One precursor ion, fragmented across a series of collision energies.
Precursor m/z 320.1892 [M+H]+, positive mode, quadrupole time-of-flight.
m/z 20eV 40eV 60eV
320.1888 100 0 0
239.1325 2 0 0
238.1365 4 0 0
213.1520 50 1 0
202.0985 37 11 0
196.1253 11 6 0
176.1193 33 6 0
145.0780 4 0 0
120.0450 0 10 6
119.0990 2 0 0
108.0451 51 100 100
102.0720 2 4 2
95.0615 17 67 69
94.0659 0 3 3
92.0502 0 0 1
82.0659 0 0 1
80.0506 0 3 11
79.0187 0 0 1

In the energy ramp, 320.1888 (C16H23FN5O+) starts as the base peak and 108.0451 (C6H6NO+) ends as it.
1. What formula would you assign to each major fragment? 213.1520 C10H18FN4+, 202.0985 C11H12N3O+, 196.1253 C10H15FN3+, 108.0451 C6H6NO+
2. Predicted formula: C16H22FN5O
3. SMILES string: Cc1[nH]ccc1C(=O)NCC1CC(F)CN1Cc1ccnn1C
